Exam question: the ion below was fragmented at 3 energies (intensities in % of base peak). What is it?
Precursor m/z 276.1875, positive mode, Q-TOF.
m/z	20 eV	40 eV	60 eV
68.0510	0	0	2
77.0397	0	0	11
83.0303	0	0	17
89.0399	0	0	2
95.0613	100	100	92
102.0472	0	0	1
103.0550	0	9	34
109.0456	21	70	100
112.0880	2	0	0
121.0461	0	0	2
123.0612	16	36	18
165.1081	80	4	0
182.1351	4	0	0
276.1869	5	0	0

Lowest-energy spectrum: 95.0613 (C5H7N2+) on top. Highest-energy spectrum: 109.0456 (C7H6F+) on top.
ADDUCT	[M+H]+
FRAGMENTS	165.1081 C11H14F+, 123.0612 C8H8F+, 109.0456 C7H6F+, 95.0613 C5H7N2+, 77.0397 C6H5+
FORMULA	C16H22FN3
SMILES	Cc1n[nH]cc1CNC(c1ccc(F)cc1)C(C)(C)C
